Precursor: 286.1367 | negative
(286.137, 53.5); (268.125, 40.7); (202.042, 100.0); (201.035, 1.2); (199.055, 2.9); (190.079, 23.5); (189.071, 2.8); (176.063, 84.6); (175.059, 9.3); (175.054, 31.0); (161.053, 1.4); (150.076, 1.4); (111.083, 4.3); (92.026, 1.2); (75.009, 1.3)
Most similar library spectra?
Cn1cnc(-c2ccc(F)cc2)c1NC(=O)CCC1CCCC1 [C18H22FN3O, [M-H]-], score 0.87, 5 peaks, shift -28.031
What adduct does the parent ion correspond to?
[M-H]-
Formulas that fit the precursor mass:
C16H18FN3O (+2.0 ppm), C14H23FNO2P (-3.7 ppm), C9H15F2N9 (+7.4 ppm), C10H23ClFN3O3 (+9.7 ppm); 17 CHNOPSFCl formulas within 10 ppm
Which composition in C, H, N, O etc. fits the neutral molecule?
C16H18FN3O
So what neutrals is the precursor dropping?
H2O (water) to 268.125
Q: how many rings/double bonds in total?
9
Predicted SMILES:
Cn1cnc(-c2ccc(F)cc2)c1NC(=O)C1CCCC1
Which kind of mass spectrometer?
Bruker timsTOF Pro 2
Energy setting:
40 eV
Collision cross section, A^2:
167.8
